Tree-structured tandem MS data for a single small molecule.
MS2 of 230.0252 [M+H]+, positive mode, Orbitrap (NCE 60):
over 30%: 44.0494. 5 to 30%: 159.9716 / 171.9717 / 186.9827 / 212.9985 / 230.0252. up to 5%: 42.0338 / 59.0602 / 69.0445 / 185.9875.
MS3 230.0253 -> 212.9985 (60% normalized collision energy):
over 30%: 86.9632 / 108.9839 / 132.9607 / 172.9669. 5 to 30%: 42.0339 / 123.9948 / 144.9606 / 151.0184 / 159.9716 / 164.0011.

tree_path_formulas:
C9H10Cl2N3+ -(H3N)-> C9H7Cl2N2+
- Molecular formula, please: C9H9Cl2N3
- Which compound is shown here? clonidine
- Elucidated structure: Clc1cccc(Cl)c1NC1=NCCN1
